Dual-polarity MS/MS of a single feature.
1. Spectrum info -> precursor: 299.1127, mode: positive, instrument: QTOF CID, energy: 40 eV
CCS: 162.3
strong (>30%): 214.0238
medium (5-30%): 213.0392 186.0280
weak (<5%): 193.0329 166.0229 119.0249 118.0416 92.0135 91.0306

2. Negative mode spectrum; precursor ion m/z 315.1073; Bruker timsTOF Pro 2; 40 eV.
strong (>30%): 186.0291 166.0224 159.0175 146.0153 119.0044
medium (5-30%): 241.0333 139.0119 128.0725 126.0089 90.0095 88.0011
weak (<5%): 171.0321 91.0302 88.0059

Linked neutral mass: 316.1160 from 299.1127 as [M+H-H2O]+, 316.1146 from 315.1073 as [M-H]-
1. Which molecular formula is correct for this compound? C13H15F3N4O2
2. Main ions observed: from the [M-H]- precursor, 186.0291 C7H3F3N3-; 166.0224 C7H2F2N3-; 146.0153 C7HFN3-; 128.0725 C6H10NO2-
3. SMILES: CC(C)C(CO)NC(=O)c1nc(C(F)(F)F)n2ccncc12
